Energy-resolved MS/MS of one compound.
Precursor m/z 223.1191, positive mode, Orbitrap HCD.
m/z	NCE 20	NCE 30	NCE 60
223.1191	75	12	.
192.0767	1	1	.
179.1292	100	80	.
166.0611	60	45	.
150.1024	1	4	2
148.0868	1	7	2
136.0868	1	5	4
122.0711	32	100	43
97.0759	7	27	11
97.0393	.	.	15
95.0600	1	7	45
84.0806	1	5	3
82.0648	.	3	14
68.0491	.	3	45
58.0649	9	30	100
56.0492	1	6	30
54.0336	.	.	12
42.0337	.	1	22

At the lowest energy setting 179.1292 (C9H15N4+) is the base peak; at the highest, 58.0649 (C3H8N+) is.
Which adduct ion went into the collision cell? [M+H]+. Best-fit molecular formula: C10H14N4O2. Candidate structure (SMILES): C(=O)(O)c1cnc(N2CCN(C)CC2)cn1.
